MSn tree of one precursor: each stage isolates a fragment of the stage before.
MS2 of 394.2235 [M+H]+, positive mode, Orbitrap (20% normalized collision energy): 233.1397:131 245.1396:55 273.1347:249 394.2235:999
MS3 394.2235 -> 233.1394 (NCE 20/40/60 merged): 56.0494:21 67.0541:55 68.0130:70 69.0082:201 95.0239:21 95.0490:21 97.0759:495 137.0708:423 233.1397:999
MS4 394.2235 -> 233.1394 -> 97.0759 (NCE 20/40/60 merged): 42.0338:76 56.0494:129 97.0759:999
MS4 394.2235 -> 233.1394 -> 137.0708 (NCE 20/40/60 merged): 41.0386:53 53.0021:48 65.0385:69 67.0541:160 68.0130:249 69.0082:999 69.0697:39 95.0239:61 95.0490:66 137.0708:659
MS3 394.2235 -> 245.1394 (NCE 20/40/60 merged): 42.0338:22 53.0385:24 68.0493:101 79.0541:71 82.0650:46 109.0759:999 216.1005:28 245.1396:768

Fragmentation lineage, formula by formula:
C22H28N5O2+ -(C10H11NO)-> C12H17N4O+ -(C7H8N2O)-> C5H9N2+
C22H28N5O2+ -(C10H11NO)-> C12H17N4O+ -(C5H8N2)-> C7H9N2O+
C22H28N5O2+ -(C9H11NO)-> C13H17N4O+
Formula	C22H27N5O2
Smiles	CCCc1cc(=O)n(CC(=O)NCCc2ccccc2)c(-n2nc(C)cc2C)n1
